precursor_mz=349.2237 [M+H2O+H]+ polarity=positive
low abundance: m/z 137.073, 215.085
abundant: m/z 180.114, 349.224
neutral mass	330.2056
candidate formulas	C18H26N4O2 (+0.9 ppm), C15H27FN4O3 (-2.6 ppm), C13H27ClN8 (+3.4 ppm); 20 CHNOPSFCl formulas within 10 ppm
formula	C18H26N4O2
fragments	180.114 C9H14N3O+
rdbe	8
smiles	N(Cc1ccc(COC)cc1)CC1CC(c2nnc(C)[nH]2)CC1O
instrument	Bruker timsTOF Pro 2
collision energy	20 eV
ccs	192.6
